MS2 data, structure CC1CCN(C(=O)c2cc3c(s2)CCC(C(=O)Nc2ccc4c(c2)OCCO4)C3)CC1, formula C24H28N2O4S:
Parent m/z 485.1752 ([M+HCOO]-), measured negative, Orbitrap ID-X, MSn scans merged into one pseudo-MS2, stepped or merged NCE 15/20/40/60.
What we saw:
41.9984 4 CNO-
44.9976 23
94.0298 13 C5H4NO-
120.0455 7 C7H6NO-
121.0169 19 C6H3NO2-
122.0247 46 C6H4NO2-
135.0273 23 C8H7S-
147.0326 3 C8H5NO2-
149.0116 87 C7H3NO3-
150.0193 4 C7H4NO3-
150.0560 3 C8H8NO2-
163.0221 11 C9H7OS-
260.1112 4 C15H18NOS-
262.1268 100 C15H20NOS-
288.1062 6 C16H18NO2S-
340.1009 3 C19H18NO3S-
368.1323 3 C21H22NO3S-
409.1588 4 C23H25N2O3S-
411.1380 39 C22H23N2O4S-
439.1696 96 C24H27N2O4S-
